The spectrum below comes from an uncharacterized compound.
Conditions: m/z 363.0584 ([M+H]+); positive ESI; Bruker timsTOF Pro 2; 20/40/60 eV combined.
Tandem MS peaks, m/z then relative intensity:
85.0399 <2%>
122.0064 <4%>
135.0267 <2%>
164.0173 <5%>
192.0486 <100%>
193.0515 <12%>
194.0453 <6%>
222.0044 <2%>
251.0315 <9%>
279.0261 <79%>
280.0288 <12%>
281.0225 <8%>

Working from [M+H]+: M = 363.0584 - 1.0073 = 362.0511 Da.
There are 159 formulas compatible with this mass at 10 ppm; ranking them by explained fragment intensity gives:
C15H11F5N2OS -0.3 ppm, 100%
C13H8F2N8OS +0.4 ppm, 100%
C15H14N4O3S2 +1.1 ppm, 100%
C20H8F2N2O3 +2.3 ppm, 100%
Fragments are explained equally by C15H14N4O3S2 and C20H8F2N2O3; identified formula C15H14N4O3S2 (+1.1 ppm, RDBE 11).
Fragments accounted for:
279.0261 C12H11N2O2S2+, loss of C3H4N2O
251.0315 C11H11N2OS2+, loss of C4H4N2O2
Cleaved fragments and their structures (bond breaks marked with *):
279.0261 *C(=O)CSc1nc2sc3c(c2c(=O)[nH]1)CCCC3
251.0315 *CSc1nc2sc3c(c2c(=O)[nH]1)CCCC3
In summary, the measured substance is O=C(CSc1nc2sc3c(c2c(=O)[nH]1)CCCC3)Nc1ccon1, of composition C15H14N4O3S2.
